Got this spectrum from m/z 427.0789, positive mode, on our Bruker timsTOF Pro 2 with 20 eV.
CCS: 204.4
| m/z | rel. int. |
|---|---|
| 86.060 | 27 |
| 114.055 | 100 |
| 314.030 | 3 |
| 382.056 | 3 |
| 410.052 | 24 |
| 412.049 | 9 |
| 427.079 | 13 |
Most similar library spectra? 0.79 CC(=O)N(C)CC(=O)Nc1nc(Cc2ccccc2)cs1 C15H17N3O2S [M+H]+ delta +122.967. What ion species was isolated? [M+H]+. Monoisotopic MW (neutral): 426.0707. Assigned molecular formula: C18H14ClF3N4O3. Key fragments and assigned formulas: 410.052 C18H12ClF3N3O3+; 314.030 C13H8ClF3N3O+; 86.060 C4H8NO+. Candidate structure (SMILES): NC(=O)CCCc1nc(-c2ccc(Oc3ncc(C(F)(F)F)cc3Cl)cc2)no1. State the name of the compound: 4-[3-(4-{[3-chloro-5-(trifluoromethyl)pyridin-2-yl]oxy}phenyl)-1,2,4-oxadiazol-5-yl]butanamide.
